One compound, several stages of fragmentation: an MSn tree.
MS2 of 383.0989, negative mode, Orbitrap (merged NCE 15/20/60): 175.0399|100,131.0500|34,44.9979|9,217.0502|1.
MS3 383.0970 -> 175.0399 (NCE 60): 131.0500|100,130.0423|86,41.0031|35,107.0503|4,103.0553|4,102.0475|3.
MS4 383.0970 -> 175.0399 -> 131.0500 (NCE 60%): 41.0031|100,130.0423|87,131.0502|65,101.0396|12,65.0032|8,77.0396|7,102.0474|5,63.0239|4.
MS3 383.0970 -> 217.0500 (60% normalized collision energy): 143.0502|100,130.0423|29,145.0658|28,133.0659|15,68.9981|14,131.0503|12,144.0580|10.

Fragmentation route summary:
C17H19O10- -(C7H12O7)-> C10H7O3- -(CO2)-> C9H7O-
C17H19O10- -(C5H10O6)-> C12H9O4-
adduct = [M+HCOO]-
formula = C16H18O8
class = Coumarins and derivatives / Coumarin glycosides
np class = Shikimates and Phenylpropanoids; Coumarins
name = Gerberinside
smiles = c12c(C)cccc1oc(=O)cc2OC1OC(CO)C(O)C(O)C1O
main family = Asteraceae
